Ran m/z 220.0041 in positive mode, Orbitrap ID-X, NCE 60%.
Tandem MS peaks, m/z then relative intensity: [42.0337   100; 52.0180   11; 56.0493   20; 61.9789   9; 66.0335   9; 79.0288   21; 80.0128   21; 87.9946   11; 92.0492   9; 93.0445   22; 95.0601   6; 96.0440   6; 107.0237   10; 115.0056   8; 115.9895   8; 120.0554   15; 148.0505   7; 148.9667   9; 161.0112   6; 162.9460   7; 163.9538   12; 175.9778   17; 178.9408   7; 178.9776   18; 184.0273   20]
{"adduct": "[M+H]+", "formula": "C7H7Cl2N3O", "smiles": "c1(Cl)nnc(Cl)c2c1N(C)CCO2", "name": "5,8-DICHLORO-3,4-DIHYDRO-4-METHYL-2H-PYRIDAZINO[4,5-B][1,4]OXAZINE"}
